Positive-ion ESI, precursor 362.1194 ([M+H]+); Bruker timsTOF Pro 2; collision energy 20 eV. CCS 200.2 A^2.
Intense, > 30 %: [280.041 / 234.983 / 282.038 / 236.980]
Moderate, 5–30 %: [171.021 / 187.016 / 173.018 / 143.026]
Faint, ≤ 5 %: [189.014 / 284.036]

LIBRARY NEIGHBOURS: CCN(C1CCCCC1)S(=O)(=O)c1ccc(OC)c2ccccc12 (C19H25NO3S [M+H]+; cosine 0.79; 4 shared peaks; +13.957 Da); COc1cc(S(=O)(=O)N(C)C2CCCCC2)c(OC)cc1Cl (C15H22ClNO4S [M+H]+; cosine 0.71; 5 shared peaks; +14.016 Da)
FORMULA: C16H24ClNO4S
FRAGMENTS: 280.041 C10H15ClNO4S+; 234.983 C8H8ClO4S+; 171.021 C8H8ClO2+; 143.026 C7H8ClO+
SMILES: CCN(C1CCCCC1)S(=O)(=O)c1cc(OC)c(Cl)cc1OC
